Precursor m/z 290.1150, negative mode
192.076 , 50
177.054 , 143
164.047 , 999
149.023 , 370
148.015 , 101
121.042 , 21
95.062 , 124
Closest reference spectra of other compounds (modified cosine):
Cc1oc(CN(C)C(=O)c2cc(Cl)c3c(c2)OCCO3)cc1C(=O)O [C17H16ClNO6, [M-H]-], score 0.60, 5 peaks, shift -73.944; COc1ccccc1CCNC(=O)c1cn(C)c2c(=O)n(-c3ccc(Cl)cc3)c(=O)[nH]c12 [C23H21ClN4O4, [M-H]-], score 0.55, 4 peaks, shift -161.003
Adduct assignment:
[M-H]-
State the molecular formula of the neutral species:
C14H17N3O4
Proposed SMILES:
CCn1cc(C(=O)N(C)Cc2cc(C(=O)O)c(C)o2)cn1
Instrument:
Bruker timsTOF Pro 2
CE:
40 eV
Collision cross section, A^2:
172.9
